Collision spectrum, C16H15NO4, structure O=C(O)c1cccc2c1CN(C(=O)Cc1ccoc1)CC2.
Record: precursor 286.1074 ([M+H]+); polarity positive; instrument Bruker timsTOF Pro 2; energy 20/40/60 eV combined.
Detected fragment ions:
160.0766 / 1.00 = C10H10NO+
286.1088 / 0.09 = C16H16NO4+
115.0547 / 0.09 = C9H7+
268.0978 / 0.08 = C16H14NO3+
81.0345 / 0.08 = C5H5O+
142.0657 / 0.05 = C10H8N+
130.0661 / 0.04 = C9H8N+
178.0876 / 0.04 = C10H12NO2+
